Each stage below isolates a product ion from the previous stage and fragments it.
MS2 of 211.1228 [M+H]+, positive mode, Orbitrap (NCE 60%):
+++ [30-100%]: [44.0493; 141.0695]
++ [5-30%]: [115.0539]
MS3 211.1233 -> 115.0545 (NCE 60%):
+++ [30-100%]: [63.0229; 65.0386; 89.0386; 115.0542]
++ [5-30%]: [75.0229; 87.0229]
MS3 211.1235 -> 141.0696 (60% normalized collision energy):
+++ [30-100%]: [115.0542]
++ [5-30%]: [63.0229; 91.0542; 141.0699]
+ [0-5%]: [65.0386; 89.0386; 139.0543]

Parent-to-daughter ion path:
C14H15N2+ -(C3H6N2)-> C11H9+
{"formula": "C14H14N2", "class": "Benzenoids > Naphthalenes", "smiles": "c1ccc2c(CC3=NCCN3)cccc2c1", "name": "naphazoline"}
